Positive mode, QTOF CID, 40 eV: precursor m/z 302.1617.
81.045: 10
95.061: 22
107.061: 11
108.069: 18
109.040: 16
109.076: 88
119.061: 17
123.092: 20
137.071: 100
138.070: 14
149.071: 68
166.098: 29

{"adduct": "[M+H]+", "neutral_mass": "301.1539", "candidate_formulas": "C15H19N5O2 (+1.8 ppm), C13H24N3O3P (-3.7 ppm), C10H19F4N5O (+6.1 ppm), C7H24ClN9S (-6.5 ppm); 23 CHNOPSFCl formulas within 10 ppm", "formula": "C15H19N5O2", "fragments": "149.071 C8H9N2O+, 137.071 C7H9N2O+, 109.076 C6H9N2+", "groups": "amide; imidazole; pyrazole", "smiles": "Cn1nc(C(=O)NC2(c3ncc[nH]3)CCOC2)cc1C1CC1"}
